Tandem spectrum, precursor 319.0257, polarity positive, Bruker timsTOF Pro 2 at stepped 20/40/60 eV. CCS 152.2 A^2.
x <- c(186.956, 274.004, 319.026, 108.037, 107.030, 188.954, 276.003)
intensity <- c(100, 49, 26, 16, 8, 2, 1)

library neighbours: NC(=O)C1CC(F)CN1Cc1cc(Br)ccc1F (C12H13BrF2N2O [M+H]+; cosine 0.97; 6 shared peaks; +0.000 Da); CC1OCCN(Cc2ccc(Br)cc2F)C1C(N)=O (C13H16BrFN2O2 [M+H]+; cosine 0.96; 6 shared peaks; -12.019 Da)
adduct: [M+H]+
neutral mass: 318.0179
formula: C12H13BrF2N2O
precursor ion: C12H14BrF2N2O+
fragments: 274.004 C11H11BrF2N+; 108.037 C7H5F+
smiles: NC(=O)C1CC(F)CN1Cc1c(F)cccc1Br
